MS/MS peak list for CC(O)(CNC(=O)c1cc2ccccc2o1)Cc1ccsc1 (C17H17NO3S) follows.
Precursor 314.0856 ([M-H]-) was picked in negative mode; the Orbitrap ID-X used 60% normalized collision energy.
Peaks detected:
Big peaks (30-100%)	41.998 [CNO-]; 117.034
Mid-size peaks (5-30%)	70.029 [C3H4NO-]; 98.024
